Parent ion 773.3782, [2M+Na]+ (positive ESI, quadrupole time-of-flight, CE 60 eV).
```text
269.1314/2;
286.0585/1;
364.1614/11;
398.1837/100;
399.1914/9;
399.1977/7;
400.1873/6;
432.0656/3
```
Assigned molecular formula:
C23H25N3O2
Fragmentation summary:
398.1837 C23H25N3NaO2+
Present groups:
amide; methoxy; benzene ring; pyrazole
Molecular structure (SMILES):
COc1ccc(C(C)C(=O)Nc2c(C)c(C3CC3)nn2-c2ccccc2)cc1
